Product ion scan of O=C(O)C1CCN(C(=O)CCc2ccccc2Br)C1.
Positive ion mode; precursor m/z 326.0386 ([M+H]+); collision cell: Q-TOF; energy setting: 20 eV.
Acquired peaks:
(98.060, 17) C5H8NO+; (116.071, 100) C5H10NO2+; (182.981, 11) C8H8Br+; (210.976, 2) C9H8BrO+; (212.975, 4); (308.028, 2) C14H15BrNO2+; (326.039, 45) C14H17BrNO3+
